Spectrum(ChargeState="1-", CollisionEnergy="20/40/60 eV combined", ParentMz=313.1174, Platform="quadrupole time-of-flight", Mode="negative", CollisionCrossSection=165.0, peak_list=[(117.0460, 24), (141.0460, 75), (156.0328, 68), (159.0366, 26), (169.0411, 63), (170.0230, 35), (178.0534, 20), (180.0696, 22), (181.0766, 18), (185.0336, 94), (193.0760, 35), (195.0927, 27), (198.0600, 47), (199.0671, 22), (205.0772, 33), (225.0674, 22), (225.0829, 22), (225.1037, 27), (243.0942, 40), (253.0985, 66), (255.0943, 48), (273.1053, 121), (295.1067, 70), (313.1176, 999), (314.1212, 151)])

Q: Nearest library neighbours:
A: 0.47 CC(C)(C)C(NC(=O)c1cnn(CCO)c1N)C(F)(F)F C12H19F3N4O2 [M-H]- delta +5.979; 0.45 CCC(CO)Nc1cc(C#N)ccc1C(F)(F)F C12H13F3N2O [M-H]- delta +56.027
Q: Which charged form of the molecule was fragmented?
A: [M-H]-
Q: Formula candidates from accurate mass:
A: C10H15FN8O3 (-1.4 ppm), C15H17F3N2O2 (+1.5 ppm), C14H25Cl2FO2 (+9.9 ppm); 47 CHNOPSFCl formulas within 10 ppm
Q: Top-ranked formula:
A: C15H17F3N2O2
Q: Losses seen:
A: H2O (water) to 295.1067
Q: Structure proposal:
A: N#Cc1ccc(C(F)(F)F)c(NCC2(CCO)CCOC2)c1
